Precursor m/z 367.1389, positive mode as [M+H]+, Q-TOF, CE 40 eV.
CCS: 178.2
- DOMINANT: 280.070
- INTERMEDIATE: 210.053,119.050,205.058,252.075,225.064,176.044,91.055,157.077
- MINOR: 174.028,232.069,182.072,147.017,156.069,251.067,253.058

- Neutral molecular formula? C17H17F3N4O2
- Functional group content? amide; aniline nitrogen; benzene ring; morpholine; pyrimidine; trifluoromethyl
- What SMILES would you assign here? O=C(c1cccc(CNc2nccc(C(F)(F)F)n2)c1)N1CCOCC1
